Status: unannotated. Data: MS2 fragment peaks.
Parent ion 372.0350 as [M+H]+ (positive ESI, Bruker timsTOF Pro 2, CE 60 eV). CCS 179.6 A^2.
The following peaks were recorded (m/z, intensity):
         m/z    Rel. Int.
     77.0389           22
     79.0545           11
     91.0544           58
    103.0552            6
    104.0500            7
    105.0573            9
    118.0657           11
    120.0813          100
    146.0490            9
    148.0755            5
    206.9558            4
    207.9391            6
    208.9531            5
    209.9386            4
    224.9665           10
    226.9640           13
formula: C17H14BrN3O2
smiles: CN(C(=O)Cn1cnc2ccc(Br)cc2c1=O)c1ccccc1
